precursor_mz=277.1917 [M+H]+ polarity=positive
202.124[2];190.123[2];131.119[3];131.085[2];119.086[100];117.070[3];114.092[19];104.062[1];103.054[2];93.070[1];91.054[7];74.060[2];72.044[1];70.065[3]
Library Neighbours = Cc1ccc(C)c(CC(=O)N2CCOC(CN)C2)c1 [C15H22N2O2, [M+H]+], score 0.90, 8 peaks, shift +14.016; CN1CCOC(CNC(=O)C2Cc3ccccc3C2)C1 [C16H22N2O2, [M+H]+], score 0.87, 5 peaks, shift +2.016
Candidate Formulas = C16H24N2O2 (+2.3 ppm), C14H29O3P (-3.6 ppm), C11H25ClN6 (+5.4 ppm), C9H21FN8O (+7.9 ppm); 8 CHNOPSFCl formulas within 10 ppm
Formula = C16H24N2O2
Smiles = Cc1ccc(C)c(CC(=O)N2CCOC(C(C)N)C2)c1
Instrument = Bruker timsTOF Pro 2
Collision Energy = 40 eV
Ccs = 162.4
